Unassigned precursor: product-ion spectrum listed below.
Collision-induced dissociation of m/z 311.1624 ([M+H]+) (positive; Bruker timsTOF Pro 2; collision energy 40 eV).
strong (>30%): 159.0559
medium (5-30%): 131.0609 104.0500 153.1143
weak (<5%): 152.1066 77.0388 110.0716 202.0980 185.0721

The [M+H]+ assignment implies a neutral mass of 311.1624 - 1.0073 = 310.1551 Da.
32 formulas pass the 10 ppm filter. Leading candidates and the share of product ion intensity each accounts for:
C13H19FN6O2 -0.7 ppm, 100%
C14H23N4O2P -2.4 ppm, 100%
C16H18N6O +2.9 ppm, 100%
Tied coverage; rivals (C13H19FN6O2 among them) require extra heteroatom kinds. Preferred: C16H18N6O, +2.9 ppm, RDBE 11.
Proposed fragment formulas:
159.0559 C9H7N2O+, loss of C7H12N4
153.1143 C7H13N4+, loss of C9H6N2O
131.0609 C8H7N2+, loss of C8H12N4O
For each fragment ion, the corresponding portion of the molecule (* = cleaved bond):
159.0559 *C(=O)c1cc(C)cc2c[nH]nc12
153.1143 *N1CCn2c(CC)nnc2C1
131.0609 *c1cc(C)cc2c[nH]nc12
Final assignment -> 7-{3-ethyl-5H,6H,7H,8H-[1,2,4]triazolo[4,3-a]pyrazine-7-carbonyl}-5-methyl-2H-indazole, C16H18N6O, CCc1nnc2n1CCN(C(=O)c1cc(C)cc3c[nH]nc13)C2
